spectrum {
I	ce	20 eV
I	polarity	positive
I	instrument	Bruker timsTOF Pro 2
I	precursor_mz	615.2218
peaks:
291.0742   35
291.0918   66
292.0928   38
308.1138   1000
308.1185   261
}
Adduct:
[2M+H]+
Which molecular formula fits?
C16H13N5O2
Molecular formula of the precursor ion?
C32H27N10O4+
Can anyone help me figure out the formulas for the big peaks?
308.1138 C16H14N5O2+
